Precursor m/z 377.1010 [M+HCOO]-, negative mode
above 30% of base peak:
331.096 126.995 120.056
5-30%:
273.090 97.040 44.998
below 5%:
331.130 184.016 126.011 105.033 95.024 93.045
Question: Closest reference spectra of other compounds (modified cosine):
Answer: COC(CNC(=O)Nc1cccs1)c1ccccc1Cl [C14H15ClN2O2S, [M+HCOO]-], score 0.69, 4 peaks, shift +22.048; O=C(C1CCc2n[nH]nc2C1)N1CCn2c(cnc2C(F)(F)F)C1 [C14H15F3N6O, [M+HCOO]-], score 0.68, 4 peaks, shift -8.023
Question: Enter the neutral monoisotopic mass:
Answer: 332.1040
Question: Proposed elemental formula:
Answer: C16H17ClN4O2
Question: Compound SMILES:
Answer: n1c(C)cc2n(CCNC(=O)COc3ccc(Cl)cc3)ccn12
Question: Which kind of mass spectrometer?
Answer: Orbitrap ID-X
Question: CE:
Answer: NCE 15/20/60 merged
